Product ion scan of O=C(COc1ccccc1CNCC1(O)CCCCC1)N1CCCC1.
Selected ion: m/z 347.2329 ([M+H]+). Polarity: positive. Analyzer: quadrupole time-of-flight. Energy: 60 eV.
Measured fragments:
70.0655 4 C4H8N+
77.0386 3 C6H5+
84.0813 98 C5H10N+
91.0547 100 C7H7+
93.0703 11 C7H9+
112.0763 19 C6H10NO+
121.0653 32 C8H9O+
190.1234 5 C12H16NO+
